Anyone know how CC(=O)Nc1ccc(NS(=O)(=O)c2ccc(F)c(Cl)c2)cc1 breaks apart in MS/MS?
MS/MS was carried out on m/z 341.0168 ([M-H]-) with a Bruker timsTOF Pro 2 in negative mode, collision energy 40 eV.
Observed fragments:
strong (>30%): 149.0718 192.9528 341.0181
medium (5-30%): 106.0536 128.9912 148.0637 198.0595 241.0783 277.0570 297.9989 299.0060
weak (<5%): 133.0402 144.9861 206.0482 221.0724 234.0366 262.0217
